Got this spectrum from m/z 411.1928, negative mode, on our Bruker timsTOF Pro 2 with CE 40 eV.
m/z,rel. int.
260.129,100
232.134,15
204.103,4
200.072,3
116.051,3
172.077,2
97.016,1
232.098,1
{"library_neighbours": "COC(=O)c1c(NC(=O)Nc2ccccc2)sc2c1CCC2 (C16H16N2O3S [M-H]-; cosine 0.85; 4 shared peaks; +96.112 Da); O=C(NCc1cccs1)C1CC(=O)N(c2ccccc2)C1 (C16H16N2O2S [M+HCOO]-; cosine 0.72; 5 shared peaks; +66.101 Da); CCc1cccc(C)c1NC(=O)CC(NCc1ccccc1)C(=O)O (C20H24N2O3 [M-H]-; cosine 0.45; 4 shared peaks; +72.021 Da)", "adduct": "[M+HCOO]-", "neutral_mass": "366.1943", "candidate_formulas": "C22H26N2O3 (+0.7 ppm), C19H27FN2O4 (-2.4 ppm), C18H22N8O (+8.0 ppm); 51 CHNOPSFCl formulas within 10 ppm", "formula": "C22H26N2O3", "fragments": "260.129 C15H18NO3-; 232.134 C14H18NO2-; 204.103 C12H14NO2-; 200.072 C12H10NO2-", "smiles": "CC(C)OCc1ccc(CNC(=O)C2CC(=O)N(c3ccccc3)C2)cc1", "name": "5-oxo-1-phenyl-N-({4-[(propan-2-yloxy)methyl]phenyl}methyl)pyrrolidine-3-carboxamide"}
